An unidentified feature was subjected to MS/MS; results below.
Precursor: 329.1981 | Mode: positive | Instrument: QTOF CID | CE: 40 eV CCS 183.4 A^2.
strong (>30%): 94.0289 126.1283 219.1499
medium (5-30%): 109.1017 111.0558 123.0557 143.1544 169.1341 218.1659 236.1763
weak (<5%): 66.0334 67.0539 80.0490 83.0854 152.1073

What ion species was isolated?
[M+H]+
Molecular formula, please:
C18H24N4O2
Inferred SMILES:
O=C(NCC(NC(=O)c1ccc[nH]1)C1CCCCC1)c1ccc[nH]1
